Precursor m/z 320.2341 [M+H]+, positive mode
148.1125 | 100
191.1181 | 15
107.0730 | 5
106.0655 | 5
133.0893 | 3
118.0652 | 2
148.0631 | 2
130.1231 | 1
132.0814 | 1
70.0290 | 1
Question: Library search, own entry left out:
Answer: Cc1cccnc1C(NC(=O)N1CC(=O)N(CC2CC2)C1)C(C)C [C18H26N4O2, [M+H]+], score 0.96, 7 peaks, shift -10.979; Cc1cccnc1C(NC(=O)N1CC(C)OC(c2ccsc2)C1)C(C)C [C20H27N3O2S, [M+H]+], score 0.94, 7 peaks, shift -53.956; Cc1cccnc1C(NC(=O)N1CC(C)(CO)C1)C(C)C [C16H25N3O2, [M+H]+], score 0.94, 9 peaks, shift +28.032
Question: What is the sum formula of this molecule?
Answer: C18H29N3O2
Question: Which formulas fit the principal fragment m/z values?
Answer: 191.1181 C11H15N2O+; 148.1125 C10H14N+; 107.0730 C7H9N+; 106.0655 C7H8N+
Question: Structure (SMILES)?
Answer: CCC1(C)CN(C(=O)NC(c2ncccc2C)C(C)C)CCO1
Question: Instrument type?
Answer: Bruker timsTOF Pro 2
Question: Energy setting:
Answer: 40 eV
Question: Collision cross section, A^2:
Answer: 180.3
